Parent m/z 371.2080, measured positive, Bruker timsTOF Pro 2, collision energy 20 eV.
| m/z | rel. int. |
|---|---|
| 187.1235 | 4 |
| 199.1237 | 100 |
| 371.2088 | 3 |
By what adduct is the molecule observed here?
[M+H]+
Which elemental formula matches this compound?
C20H26N4O3
Which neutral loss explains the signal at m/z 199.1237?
C7H12N2O3
How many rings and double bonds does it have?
10
Annotated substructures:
amide, alcohol, benzene ring, pyrrolidine, pyrazole
Candidate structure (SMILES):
CC(=O)N1CC(O)CC1C(=O)NCc1c(C)nn(Cc2ccccc2)c1C
What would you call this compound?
(2R,4R)-1-acetyl-N-[(1-benzyl-3,5-dimethyl-1H-pyrazol-4-yl)methyl]-4-hydroxypyrrolidine-2-carboxamide
